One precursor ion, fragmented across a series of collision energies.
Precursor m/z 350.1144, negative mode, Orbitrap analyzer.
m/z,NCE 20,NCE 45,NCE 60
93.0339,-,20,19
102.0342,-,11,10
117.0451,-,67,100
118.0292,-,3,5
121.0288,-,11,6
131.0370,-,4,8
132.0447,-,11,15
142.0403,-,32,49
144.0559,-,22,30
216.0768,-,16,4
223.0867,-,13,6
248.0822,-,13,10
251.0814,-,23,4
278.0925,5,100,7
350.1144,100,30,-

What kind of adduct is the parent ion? [M-H]-. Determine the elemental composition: C19H17N3O4. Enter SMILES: O1COc2ccc(CNc3nc(C(=O)OCC)nc4ccccc34)cc21. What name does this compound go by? ETHYL 4-{[(2H-1,3-BENZODIOXOL-5-YL)METHYL]AMINO}QUINAZOLINE-2-CARBOXYLATE.
